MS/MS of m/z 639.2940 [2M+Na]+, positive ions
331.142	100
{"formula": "C19H20N2O2", "fragments": "331.142 C19H20N2NaO2+", "instrument": "Bruker timsTOF Pro 2", "collision_energy": "40 eV", "ccs": "250.8"}
